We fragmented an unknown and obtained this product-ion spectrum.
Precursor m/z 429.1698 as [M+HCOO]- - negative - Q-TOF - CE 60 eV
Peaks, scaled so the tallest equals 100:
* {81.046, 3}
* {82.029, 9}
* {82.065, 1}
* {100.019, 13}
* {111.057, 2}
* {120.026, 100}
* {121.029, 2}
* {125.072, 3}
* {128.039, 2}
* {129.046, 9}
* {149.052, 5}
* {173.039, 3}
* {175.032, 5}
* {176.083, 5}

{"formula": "C19H21FN6O2", "smiles": "n1(C)nccc1C1C(NC(=O)NCc2ccc(C#N)c(F)c2)CCC(=O)N1C"}
